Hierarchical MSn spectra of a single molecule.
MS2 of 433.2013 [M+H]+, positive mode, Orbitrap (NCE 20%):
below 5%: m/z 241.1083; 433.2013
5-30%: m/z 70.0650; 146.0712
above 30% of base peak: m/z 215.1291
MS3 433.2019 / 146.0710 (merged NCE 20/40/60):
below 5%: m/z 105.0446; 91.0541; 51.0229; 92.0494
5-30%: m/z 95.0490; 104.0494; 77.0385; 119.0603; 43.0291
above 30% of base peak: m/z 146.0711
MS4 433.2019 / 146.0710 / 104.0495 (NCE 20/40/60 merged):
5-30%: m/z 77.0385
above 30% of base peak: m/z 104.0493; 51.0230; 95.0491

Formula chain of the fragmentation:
C20H29N6O3S+, minus C12H21N3O3S gives C8H8N3+, minus CH2N2 gives C7H6N+
- What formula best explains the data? C20H28N6O3S
- Structure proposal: CCS(=O)(=O)N1CCC(NC(=O)N2CCCC2c2nc(-c3ccccc3)n[nH]2)CC1
